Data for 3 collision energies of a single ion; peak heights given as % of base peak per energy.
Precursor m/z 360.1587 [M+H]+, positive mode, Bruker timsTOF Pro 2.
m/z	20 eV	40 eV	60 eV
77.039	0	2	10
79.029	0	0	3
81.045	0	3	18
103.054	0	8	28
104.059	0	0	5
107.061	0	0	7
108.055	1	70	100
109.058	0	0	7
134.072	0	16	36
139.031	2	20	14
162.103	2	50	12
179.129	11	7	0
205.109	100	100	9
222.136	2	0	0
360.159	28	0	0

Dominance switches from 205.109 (C10H13N4O+) to 108.055 (C5H6N3+) across the collision energy range.
Question: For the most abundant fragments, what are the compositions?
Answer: 205.109 C10H13N4O+, 179.129 C9H15N4+, 162.103 C9H12N3+, 139.031 C8H8Cl+, 134.072 C7H8N3+, 108.055 C5H6N3+, 103.054 C8H7+, 81.045 C4H5N2+
Question: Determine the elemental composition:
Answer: C18H22ClN5O
Question: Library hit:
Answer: 1-[(1R)-1-(3-chlorophenyl)ethyl]-3-[1-(pyridazin-3-yl)piperidin-4-yl]urea
Question: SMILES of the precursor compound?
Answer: CC(NC(=O)NC1CCN(c2cccnn2)CC1)c1cccc(Cl)c1
